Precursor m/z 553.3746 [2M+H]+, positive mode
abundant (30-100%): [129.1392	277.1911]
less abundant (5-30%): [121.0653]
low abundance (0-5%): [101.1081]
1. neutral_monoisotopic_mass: 276.1838
2. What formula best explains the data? C16H24N2O2
3. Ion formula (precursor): C32H49N4O4+
4. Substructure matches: amide, methoxy, secondary amine, benzene ring, pyrrolidine
5. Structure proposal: CCCN(C(=O)Cc1ccccc1OC)C1CCNC1
6. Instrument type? Bruker timsTOF Pro 2
7. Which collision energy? stepped 20/40/60 eV
8. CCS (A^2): 237.3
